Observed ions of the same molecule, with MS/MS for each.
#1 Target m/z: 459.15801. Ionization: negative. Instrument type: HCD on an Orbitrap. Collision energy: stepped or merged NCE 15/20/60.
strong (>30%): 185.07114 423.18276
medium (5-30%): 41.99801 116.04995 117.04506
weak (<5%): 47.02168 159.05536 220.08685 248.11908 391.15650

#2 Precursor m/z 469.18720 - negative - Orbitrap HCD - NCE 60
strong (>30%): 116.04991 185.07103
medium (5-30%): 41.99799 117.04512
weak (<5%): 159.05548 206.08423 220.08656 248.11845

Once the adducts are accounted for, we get 424.1886 from 459.15801 as [M+Cl]-, 424.1890 from 469.18720 as [M+HCOO]-.
FORMULA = C26H24N4O2
FRAGMENTS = from the [M+Cl]- precursor, 185.07114 C11H9N2O-, 117.04506 C7H5N2-, 116.04995 C8H6N-, 41.99801 CNO-
SMILES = c12ccccc1[nH]c(C(NC(=O)c1cc3ccccc3n1CCOC)c1ccccc1)n2
